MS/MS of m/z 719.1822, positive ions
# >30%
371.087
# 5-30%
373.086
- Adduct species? [2M+Na]+
- Theoretical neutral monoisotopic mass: 348.0955
- Proposed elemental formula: C14H18F2N2O4S
- Precursor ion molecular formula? C28H36F4N4NaO8S2+
- MS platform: Bruker timsTOF Pro 2
- Which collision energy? 60 eV
- CCS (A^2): 247.1
